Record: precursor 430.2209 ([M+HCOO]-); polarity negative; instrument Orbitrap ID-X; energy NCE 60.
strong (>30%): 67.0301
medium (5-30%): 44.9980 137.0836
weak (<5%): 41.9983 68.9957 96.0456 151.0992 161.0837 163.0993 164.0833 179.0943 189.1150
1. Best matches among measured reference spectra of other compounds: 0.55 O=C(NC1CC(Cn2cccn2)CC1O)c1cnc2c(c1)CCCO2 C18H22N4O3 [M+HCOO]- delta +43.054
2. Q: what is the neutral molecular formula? C19H27N7O2
3. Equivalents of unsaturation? 10
4. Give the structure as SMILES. CN(C)c1cc(N2CC(O)CC2CNC(=O)C2CC(n3ccnc3)C2)ncn1
